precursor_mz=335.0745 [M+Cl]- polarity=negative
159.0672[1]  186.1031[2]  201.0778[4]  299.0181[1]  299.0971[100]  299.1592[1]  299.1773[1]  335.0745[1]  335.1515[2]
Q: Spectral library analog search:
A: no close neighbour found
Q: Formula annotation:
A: C15H16N4OS
Q: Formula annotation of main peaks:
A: 299.0971 C15H15N4OS-; 201.0778 C10H9N4O-
Q: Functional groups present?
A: alcohol; pyridine; thiophene; pyrimidine
Q: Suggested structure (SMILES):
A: CC(O)(CNc1ncnc2cnccc12)Cc1ccsc1
Q: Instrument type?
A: Orbitrap ID-X
Q: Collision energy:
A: NCE 20
